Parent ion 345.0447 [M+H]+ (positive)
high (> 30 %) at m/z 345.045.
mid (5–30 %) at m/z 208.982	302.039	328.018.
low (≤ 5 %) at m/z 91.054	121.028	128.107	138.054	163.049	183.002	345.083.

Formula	C17H13ClN2O2S
Smiles	Cc1ccc2c(Cl)c(C(=O)Nc3ccc(C(N)=O)cc3)sc2c1
Instrument	Orbitrap ID-X
Collision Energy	NCE 20%
